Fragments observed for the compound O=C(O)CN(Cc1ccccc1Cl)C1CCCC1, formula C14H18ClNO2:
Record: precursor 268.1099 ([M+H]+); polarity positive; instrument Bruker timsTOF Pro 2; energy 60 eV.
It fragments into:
<pre>
> 89.039 Th / 33
> 90.047 Th / 12
> 99.000 Th / 21
> 125.016 Th / 100
</pre>
